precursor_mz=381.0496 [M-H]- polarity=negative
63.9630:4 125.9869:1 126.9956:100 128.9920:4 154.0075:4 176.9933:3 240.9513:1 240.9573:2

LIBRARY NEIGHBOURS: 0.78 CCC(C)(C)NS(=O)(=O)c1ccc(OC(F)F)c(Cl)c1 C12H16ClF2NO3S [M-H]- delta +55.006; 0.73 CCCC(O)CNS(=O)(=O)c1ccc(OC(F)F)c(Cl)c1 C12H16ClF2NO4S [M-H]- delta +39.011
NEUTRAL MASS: 382.0566
CANDIDATE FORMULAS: C21H13F2O3P (-0.4 ppm), C14H17ClF2N2O4S (+0.8 ppm), C18H9ClF2N6 (+6.1 ppm), C12H10F4N4O6 (+8.5 ppm); 206 CHNOPSFCl formulas within 10 ppm
FORMULA: C14H17ClF2N2O4S
PRECURSOR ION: C14H16ClF2N2O4S-
FRAGMENTS: 126.9956 C6H4ClO-; 63.9630 O2S-
GROUPS: amide; sulfonamide; benzene ring; piperidine; aryl chloride
SMILES: O=C(CNS(=O)(=O)c1ccc(OC(F)F)c(Cl)c1)N1CCCCC1
INSTRUMENT: Bruker timsTOF Pro 2
COLLISION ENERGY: 60 eV
CCS: 181.4
